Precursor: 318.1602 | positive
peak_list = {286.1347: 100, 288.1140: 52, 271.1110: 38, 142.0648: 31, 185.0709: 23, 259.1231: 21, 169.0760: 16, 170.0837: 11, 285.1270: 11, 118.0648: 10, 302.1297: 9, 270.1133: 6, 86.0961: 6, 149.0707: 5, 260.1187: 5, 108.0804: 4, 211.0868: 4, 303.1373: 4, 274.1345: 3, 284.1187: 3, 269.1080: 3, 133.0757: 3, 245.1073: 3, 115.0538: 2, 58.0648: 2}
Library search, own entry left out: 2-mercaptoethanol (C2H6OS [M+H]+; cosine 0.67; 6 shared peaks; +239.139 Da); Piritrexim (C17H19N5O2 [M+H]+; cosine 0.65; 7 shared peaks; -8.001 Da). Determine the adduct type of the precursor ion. [M+H]+. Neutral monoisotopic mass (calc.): 317.1528. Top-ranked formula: C20H19N3O. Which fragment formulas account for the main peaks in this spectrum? 302.1297 C19H16N3O+; 288.1140 C18H14N3O+; 286.1347 C19H16N3+; 285.1270 C19H15N3+; 260.1187 C17H14N3+; 211.0868 C13H11N2O+; 170.0837 C11H10N2+; 169.0760 C11H9N2+. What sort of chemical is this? Pyrroles / Substituted pyrroles. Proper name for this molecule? Obatoclax. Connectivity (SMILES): N1=c2ccccc2=CC1=c1cc(OC)c(=Cc2[nH]c(C)cc2C)[nH]1. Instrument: Orbitrap ID-X. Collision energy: 60% (normalized).
